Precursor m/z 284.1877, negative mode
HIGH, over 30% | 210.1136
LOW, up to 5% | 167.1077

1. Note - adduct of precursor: [M-H]-
2. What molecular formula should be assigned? C15H27NO4
3. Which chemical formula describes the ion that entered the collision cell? C15H26NO4-
4. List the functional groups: carboxylic acid, carbamate
5. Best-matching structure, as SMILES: CC(C)(C)OC(=O)NC(CCC1CCCCC1)C(=O)O
6. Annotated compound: N-Boc-(R)-2-amino-4-cyclohexylbutanoic acid
7. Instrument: Orbitrap ID-X
8. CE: NCE 15%
